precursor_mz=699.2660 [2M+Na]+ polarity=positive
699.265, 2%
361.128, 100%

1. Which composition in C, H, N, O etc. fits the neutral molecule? C18H18N4O3
2. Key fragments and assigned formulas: 361.128 C18H18N4NaO3+
3. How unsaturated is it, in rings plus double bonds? 12
4. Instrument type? Bruker timsTOF Pro 2
5. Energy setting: 20 eV
6. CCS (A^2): 248.8
